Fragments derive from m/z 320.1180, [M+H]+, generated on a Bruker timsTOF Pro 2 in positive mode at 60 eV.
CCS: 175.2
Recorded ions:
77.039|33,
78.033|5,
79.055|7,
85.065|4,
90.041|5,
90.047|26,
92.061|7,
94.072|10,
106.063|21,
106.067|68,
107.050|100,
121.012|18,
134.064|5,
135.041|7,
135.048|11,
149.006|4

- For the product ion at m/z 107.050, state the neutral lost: C7H11N5OS
- Which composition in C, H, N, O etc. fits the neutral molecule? C14H17N5O2S
- What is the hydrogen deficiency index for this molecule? 9
- SMILES: NC(=O)c1ccc(CSc2nnnn2C2CCOCC2)cc1
- What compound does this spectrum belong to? 4-({[1-(oxan-4-yl)-1H-1,2,3,4-tetrazol-5-yl]sulfanyl}methyl)benzamide
